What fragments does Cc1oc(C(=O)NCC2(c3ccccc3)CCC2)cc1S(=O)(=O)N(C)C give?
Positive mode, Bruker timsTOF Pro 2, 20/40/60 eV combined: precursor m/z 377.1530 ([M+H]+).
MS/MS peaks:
strong (>30%): 91.055 [C7H7+] 233.060 [C16H9O2+] 377.154 [C19H25N2O4S+]
medium (5-30%): 145.102 [C11H13+] 216.033 [C8H10NO4S+]
weak (<5%): 140.035
Collision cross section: 192.2
